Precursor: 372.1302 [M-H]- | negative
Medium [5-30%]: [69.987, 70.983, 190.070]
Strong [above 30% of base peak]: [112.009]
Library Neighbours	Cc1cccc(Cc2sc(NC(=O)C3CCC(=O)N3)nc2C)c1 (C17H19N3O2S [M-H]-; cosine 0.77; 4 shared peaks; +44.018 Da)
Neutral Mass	373.1373
Candidate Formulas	C18H20FN5OS (+0.6 ppm), C13H20F5N5S (+4.1 ppm), C16H30Cl2FNOS (-9.2 ppm); 85 CHNOPSFCl formulas within 10 ppm
Formula	C18H20FN5OS
Fragments	112.009 C4H4N2S-
Rdbe	11
Name	1-[1-(2-fluoroethyl)-1H-pyrazol-4-yl]-3-{4-methyl-5-[(3-methylphenyl)methyl]-1,3-thiazol-2-yl}urea
Smiles	n1c(NC(=O)Nc2cnn(CCF)c2)sc(Cc2cccc(C)c2)c1C
Instrument	Bruker timsTOF Pro 2
Collision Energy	60 eV
Ccs	225.8
